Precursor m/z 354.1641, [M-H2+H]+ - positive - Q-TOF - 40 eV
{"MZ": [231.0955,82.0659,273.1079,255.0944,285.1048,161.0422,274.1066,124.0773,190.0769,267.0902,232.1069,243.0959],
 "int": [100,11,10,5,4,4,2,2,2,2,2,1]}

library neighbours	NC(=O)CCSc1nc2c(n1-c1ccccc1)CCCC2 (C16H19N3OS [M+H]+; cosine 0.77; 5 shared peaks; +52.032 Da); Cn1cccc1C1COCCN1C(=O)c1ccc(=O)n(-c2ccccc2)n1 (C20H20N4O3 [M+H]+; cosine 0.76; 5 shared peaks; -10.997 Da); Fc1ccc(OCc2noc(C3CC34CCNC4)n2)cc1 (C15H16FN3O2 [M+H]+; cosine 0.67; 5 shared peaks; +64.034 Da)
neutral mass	355.1718
formula	C20H25N3OS
fragments	285.1048 C16H17N2OS+; 273.1079 C15H17N2OS+; 255.0944 C15H15N2S+; 231.0955 C13H15N2S+; 82.0659 C5H8N+
rdbe	10
smiles	C1(CCC(=O)Nc2nc(-c3ccc4c(c3)CCC4)c(C)s2)CCNC1
